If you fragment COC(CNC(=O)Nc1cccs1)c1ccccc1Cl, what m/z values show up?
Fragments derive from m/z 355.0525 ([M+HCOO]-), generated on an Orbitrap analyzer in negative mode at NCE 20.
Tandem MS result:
+++ (30-100%) at m/z 98.006 [C4H4NS-] 152.026 309.046 [C14H14ClN2O2S-].
++ (5-30%) at m/z 41.998 [CNO-] 44.998 277.020 [C13H10ClN2OS-].
+ (0-5%) at m/z 141.012.
